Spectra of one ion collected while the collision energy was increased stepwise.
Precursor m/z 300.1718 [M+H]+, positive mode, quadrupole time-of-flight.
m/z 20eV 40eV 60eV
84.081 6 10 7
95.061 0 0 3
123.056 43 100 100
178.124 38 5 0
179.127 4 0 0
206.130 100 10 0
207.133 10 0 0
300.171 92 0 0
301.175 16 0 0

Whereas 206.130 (C11H16N3O+) is the most intense fragment under gentle conditions, 123.056 (C6H7N2O+) prevails under harsh ones.
Question: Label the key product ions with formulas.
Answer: 206.130 C11H16N3O+, 178.124 C11H16NO+, 123.056 C6H7N2O+, 84.081 C5H10N+
Question: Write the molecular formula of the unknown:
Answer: C17H21N3O2
Question: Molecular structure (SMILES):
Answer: Cc1[nH]nc(C(=O)N2CCCC2COc2ccccc2)c1C
